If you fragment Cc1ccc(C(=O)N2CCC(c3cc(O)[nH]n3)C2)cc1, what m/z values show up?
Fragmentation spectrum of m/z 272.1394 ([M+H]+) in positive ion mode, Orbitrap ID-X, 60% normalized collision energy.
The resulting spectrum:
# DOMINANT
91.054 [C7H7+] 109.064 119.049 [C8H7O+]
# INTERMEDIATE
65.038 70.065 [C4H8N+] 84.044 [C4H6NO+] 105.069 119.060 [C7H7N2+] 140.081 [C6H10N3O+]
# MINOR
57.044 [C2H5N2+] 123.055 [C6H7N2O+]
